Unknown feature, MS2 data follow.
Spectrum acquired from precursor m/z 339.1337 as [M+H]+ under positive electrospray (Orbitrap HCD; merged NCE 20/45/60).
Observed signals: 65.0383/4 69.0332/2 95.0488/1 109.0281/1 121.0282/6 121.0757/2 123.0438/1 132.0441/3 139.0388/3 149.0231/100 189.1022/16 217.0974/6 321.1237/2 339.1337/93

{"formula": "C19H18N2O4", "smiles": "Cc1cc(NC(=O)c2ccc3c(c2)OCO3)ccc1N1CCCC1=O"}
